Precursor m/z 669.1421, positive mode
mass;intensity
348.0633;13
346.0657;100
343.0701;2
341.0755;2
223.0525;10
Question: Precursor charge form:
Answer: [2M+Na]+
Question: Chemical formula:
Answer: C14H17N3O2S2
Question: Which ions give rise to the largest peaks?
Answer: 346.0657 C14H17N3NaO2S2+
Question: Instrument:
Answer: Bruker timsTOF Pro 2
Question: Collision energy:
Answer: 40 eV
Question: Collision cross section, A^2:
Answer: 246.3
